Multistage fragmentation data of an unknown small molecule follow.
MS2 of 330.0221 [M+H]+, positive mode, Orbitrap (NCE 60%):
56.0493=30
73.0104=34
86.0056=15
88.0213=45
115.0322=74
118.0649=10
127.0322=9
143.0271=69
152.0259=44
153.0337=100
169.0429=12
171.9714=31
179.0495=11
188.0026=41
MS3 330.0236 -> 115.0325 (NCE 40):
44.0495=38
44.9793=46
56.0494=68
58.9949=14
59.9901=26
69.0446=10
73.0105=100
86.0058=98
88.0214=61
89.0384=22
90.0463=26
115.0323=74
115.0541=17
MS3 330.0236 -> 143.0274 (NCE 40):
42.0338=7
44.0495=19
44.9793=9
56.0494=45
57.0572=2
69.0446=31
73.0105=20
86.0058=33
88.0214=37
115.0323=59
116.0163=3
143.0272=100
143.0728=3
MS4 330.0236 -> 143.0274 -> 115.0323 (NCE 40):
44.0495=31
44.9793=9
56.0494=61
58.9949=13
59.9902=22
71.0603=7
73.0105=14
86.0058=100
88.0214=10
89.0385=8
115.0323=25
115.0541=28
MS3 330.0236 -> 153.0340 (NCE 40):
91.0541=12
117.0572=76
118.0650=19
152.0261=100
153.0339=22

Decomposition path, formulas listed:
C13H14Cl2N3OS+ -(C9H7Cl2NO)-> C4H7N2S+
C13H14Cl2N3OS+ -(C8H7Cl2N)-> C5H7N2OS+ -(CO)-> C4H7N2S+
formula	C13H13Cl2N3OS
smiles	C1(=O)CSC(N2CCN(c3ccc(Cl)c(Cl)c3)CC2)=N1
name	2-[4-(3,4-dichlorophenyl)-1-piperazinyl]-1,3-thiazol-4(5H)-one
